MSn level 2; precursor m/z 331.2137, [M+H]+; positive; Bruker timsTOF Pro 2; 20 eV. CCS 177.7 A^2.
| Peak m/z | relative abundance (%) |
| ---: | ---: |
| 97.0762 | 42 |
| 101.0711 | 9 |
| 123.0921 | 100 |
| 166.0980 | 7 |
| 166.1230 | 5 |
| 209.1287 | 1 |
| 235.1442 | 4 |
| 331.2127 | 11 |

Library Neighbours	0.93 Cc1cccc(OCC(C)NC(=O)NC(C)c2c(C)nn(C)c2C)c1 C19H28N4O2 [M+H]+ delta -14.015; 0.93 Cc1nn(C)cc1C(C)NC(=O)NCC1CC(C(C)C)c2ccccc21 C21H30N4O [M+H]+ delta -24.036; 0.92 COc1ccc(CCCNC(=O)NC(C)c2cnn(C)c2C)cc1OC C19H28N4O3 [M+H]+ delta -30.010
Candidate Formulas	C18H26N4O2 (+2.6 ppm), C17H31ClN2O2 (-3.0 ppm), C13H27ClN8 (+5.2 ppm); 20 CHNOPSFCl formulas within 10 ppm
Formula	C18H26N4O2
Fragments	235.1442 C13H19N2O2+; 166.1230 C10H16NO+; 166.0980 C8H12N3O+; 123.0921 C7H11N2+; 101.0711 C4H9N2O+; 97.0762 C5H9N2+
Name	3-[1-(1,3-dimethyl-1H-pyrazol-4-yl)ethyl]-1-[2-(3-methylphenoxy)propyl]urea
Smiles	Cc1cccc(OC(C)CNC(=O)NC(C)c2cn(C)nc2C)c1
